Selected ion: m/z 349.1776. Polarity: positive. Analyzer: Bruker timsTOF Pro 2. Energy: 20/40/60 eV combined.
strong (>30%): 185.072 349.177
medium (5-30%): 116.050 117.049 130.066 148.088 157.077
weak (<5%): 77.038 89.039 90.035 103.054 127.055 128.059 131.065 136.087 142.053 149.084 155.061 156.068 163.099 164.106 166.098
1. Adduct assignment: [M+H]+
2. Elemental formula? C19H20N6O
3. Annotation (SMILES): CNc1cc2c(nn1)CCN(C(=O)c1ccc(-n3nccc3C)cc1)C2
